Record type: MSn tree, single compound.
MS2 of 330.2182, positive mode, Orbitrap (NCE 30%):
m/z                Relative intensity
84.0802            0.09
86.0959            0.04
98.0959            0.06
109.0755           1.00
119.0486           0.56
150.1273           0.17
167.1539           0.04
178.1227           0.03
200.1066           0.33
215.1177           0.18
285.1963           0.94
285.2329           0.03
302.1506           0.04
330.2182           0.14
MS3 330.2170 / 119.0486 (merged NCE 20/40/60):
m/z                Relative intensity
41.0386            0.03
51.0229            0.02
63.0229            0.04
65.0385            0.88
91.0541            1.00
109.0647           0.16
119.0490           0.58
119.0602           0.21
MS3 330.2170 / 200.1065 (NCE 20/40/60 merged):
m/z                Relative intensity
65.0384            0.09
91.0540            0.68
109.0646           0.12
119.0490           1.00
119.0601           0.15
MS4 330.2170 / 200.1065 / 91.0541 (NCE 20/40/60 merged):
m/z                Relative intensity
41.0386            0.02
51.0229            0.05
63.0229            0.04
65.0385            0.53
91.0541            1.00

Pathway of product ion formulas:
C19H28N3O2+, minus C11H21N3O gives C8H7O+
C19H28N3O2+, minus C6H14N2O gives C13H14NO+, minus C6H7NO gives C7H7+
1. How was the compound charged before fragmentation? [M+H]+
2. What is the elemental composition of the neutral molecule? C19H27N3O2
3. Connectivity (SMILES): N1(C(=O)c2ccc(C)cc2)CCC(C(N)=O)(N2CCCCC2)CC1
